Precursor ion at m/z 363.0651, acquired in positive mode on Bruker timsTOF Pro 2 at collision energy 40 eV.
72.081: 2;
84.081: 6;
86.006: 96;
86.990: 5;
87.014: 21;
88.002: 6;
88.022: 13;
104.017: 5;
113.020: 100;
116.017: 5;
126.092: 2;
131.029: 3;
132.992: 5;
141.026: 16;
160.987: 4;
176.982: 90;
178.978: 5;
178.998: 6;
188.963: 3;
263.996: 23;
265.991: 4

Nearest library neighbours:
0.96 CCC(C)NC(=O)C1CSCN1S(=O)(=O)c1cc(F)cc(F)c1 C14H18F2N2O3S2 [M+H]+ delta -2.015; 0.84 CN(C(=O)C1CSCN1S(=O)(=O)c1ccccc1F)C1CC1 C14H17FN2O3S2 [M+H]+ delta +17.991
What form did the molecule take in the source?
[M+H]+
Predicted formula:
C14H16F2N2O3S2
What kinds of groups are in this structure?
amide, sulfonamide, thioether, benzene ring, aryl fluoride
Predicted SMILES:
c1c(F)cc(F)cc1S(=O)(=O)N1CSCC1C(=O)NCC1CC1
